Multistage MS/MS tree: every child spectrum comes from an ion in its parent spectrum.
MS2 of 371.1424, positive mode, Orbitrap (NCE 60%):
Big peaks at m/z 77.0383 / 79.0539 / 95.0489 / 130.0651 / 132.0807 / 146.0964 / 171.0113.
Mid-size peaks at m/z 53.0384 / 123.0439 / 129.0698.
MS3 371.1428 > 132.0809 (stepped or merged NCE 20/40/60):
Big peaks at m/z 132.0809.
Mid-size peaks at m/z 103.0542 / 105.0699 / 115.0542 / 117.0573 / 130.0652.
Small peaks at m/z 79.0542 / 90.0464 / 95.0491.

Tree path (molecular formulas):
C20H23N2O3S+ -(C11H13NO3S)-> C9H10N+
- Ionized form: [M+H]+
- Determine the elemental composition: C20H22N2O3S
- SMILES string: c1cccc2c1CCN(CC#CCNS(=O)(=O)c1ccccc1OC)C2
